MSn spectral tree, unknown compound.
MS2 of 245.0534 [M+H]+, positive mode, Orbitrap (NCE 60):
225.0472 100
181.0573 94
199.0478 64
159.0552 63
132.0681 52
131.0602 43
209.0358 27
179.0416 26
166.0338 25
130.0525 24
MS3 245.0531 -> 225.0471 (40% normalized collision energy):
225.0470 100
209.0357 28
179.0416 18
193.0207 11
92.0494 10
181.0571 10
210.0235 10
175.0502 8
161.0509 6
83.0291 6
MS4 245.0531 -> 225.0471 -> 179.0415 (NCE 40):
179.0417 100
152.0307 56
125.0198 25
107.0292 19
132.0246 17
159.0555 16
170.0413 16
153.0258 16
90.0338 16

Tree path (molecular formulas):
C10H8F3N2O2+ -(FH)-> C10H7F2N2O2+ -(CH2O2)-> C9H5F2N2+
Write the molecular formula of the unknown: C10H7F3N2O2. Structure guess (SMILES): c1cc2c(cc1C(=O)O)nc(C(F)(F)F)n2C.
